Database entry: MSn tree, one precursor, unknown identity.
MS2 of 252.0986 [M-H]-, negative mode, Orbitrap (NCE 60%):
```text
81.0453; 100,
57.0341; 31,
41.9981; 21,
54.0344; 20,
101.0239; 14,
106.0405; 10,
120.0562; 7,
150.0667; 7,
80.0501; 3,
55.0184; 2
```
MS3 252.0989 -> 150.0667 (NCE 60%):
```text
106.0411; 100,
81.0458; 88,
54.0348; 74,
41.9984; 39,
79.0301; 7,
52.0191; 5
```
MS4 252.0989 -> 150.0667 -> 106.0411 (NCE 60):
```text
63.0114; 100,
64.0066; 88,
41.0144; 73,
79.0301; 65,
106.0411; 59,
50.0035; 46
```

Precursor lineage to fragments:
C11H14N3O4- -(C4H6O3)-> C7H8N3O- -(C2H4O)-> C5H4N3-
Question: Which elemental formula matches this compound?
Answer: C11H15N3O4
Question: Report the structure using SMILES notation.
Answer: Cc1cn[nH]c1C(=O)N1CCOCC1CC(=O)O
Question: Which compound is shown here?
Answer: 2-[4-(4-methyl-1H-pyrazole-3-carbonyl)morpholin-3-yl]acetic acid
